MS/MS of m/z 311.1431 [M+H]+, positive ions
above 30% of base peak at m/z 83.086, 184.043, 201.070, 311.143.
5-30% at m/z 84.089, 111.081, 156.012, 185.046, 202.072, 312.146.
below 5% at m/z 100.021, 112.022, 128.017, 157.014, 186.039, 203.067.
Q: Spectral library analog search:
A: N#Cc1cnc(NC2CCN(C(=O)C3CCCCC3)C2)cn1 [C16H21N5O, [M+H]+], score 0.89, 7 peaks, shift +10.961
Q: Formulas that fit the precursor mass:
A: C10H17F3N6O2 (-2.2 ppm), C15H22N2O3S (+2.3 ppm), C13H24FO5P (+4.1 ppm), C11H22N2O8 (-5.8 ppm); 35 CHNOPSFCl formulas within 10 ppm
Q: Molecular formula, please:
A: C15H22N2O3S
Q: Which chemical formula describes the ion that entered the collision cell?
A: C15H23N2O3S+
Q: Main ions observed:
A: 201.070 C8H13N2O2S+, 184.043 C8H10NO2S+, 156.012 C6H6NO2S+, 111.081 C7H11O+, 83.086 C6H11+
Q: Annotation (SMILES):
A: CCOC(=O)c1sc(CNC(=O)C2CCCCC2)nc1C
Q: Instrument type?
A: Bruker timsTOF Pro 2
Q: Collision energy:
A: stepped 20/40/60 eV
Q: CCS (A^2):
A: 177.9
